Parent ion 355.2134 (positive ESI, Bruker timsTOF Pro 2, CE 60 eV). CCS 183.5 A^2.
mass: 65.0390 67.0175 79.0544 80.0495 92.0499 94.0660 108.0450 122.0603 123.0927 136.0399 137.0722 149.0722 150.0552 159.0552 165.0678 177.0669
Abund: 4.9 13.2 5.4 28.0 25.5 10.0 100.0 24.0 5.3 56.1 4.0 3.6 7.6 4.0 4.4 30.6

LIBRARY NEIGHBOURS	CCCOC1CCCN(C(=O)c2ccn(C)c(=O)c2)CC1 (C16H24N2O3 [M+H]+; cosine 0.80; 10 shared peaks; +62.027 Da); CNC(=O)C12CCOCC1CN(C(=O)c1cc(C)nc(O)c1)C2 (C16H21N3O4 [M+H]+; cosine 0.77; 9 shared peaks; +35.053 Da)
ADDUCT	[M+H]+
CANDIDATE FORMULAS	C20H26N4O2 (+1.5 ppm), C15H27ClN8 (+4.0 ppm), C17H32F2O3S (+5.9 ppm), C13H31FN6S2 (+7.2 ppm), C18H25F3N4 (+8.4 ppm); 41 CHNOPSFCl formulas within 10 ppm
FORMULA	C20H26N4O2
NAME	6-methyl-4-(4-{methyl[(pyridin-2-yl)methyl]amino}azepane-1-carbonyl)pyridin-2-ol
SMILES	c1(O)cc(C(=O)N2CCCC(N(C)Cc3ccccn3)CC2)cc(C)n1
